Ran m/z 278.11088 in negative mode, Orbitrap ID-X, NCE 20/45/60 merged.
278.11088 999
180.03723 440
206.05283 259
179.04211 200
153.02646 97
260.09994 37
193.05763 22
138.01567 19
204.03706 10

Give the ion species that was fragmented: [M-H]-. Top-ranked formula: C14H15F2N3O. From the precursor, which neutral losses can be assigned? H2O (water) to 260.09994. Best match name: (1r,4r)-4-[(6,7-difluoroquinoxalin-2-yl)amino]cyclohexan-1-ol. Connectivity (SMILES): OC1CCC(Nc2cnc3cc(F)c(F)cc3n2)CC1.
